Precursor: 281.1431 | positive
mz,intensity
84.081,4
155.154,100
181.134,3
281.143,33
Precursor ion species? [M+H]+. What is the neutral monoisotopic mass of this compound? 280.1358. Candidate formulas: C13H20N4OS (+0.1 ppm), C14H26Cl2O (-0.9 ppm), C12H22ClFN2O2 (+1.6 ppm), C10H21FN4O2S (-3.9 ppm); 9 CHNOPSFCl formulas within 5 ppm. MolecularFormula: C13H20N4OS. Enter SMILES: O=C(Nc1nccs1)N1CCCC1CN1CCCC1. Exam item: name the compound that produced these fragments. 2-[(pyrrolidin-1-yl)methyl]-N-(1,3-thiazol-2-yl)pyrrolidine-1-carboxamide. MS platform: Orbitrap ID-X. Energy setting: NCE 15%.
